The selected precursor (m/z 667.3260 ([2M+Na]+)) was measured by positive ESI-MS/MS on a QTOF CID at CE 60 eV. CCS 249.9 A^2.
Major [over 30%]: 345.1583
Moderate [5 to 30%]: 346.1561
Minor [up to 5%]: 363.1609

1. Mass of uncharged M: 322.1681
2. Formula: C20H22N2O2
3. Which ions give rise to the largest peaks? 345.1583 C20H22N2NaO2+
